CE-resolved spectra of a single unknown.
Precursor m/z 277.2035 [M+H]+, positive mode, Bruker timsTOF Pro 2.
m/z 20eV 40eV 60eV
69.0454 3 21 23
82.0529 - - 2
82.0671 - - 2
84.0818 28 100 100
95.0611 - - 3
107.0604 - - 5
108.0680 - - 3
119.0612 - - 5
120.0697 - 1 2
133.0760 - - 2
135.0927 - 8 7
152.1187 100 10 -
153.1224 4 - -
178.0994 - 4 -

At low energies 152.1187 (C8H14N3+) dominates the spectrum; 84.0818 (C5H10N+) does so at high energies.
FORMULA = C15H24N4O
NAME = N-cyclohexyl-2-(1H-imidazol-2-yl)piperidine-1-carboxamide
SMILES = O=C(NC1CCCCC1)N1CCCCC1c1ncc[nH]1
